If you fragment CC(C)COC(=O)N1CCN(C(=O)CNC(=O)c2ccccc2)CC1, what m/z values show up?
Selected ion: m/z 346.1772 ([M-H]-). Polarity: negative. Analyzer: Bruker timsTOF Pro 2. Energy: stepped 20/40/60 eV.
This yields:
116.0510;28
132.0449;6
160.0406;100
203.0825;8
272.1046;26
346.1776;91
Ion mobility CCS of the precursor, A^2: 189.4
